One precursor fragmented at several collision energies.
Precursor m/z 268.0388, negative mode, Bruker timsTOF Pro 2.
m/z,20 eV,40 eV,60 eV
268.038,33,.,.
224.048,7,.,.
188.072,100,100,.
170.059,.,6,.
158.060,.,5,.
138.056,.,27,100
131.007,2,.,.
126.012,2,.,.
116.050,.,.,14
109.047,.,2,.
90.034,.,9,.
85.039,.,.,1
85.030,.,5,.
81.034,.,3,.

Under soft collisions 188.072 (C11H10NO2-) leads; under hard collisions 138.056 (C7H8NO2-) leads.
Q: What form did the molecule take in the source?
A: [M-H]-
Q: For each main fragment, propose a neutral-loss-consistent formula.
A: 188.072 C11H10NO2-; 138.056 C7H8NO2-
Q: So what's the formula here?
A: C12H12ClNO4
Q: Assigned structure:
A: O=C(O)c1cc(NC(=O)C2CCOC2)ccc1Cl
Q: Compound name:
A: 2-chloro-5-(oxolane-3-amido)benzoic acid
